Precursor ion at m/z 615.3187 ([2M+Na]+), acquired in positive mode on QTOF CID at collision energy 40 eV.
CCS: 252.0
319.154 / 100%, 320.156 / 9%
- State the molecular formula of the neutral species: C17H20N4O
- Fragment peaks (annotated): 319.154 C17H20N4NaO+
- Hydrogen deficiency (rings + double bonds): 10
